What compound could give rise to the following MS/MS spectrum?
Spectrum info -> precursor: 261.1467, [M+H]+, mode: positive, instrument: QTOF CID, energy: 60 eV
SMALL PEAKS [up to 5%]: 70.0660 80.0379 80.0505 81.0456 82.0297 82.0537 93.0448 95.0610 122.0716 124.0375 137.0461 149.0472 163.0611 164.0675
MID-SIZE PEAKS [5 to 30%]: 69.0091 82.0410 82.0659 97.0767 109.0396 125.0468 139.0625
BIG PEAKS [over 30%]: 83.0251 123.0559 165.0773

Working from [M+H]+: M = 261.1467 - 1.0073 = 260.1394 Da.
Neutral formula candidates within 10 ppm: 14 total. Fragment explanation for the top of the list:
C9H17FN6O2 -1.1 ppm, 86%
C10H21N4O2P -3.0 ppm, 86%
C12H16N6O +3.3 ppm, 100%
C9H20N6OS -9.6 ppm, 86%
best_formula=C12H16N6O ppm_error=+3.3 rdbe=8
Main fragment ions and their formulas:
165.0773 C7H9N4O+, loss of C5H8N2
125.0468 C4H5N4O+, loss of C8H12N2
123.0559 C6H7N2O+, loss of C6H10N4
97.0767 C5H9N2+, loss of C7H8N4O
82.0410 C3H4N3+, loss of C9H13N3O
Substructures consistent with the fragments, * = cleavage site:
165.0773 *C(=O)Nc1nnc(C2CC2)n1C
125.0468 *C(=O)Nc1nnc(*)n1C
123.0559 *C(=O)c1cc(C)nn1C
97.0767 *c1cc(C)nn1C
It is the C12H16N6O compound drawn as Cc1cc(C(=O)Nc2nnc(C3CC3)n2C)n(C)n1.
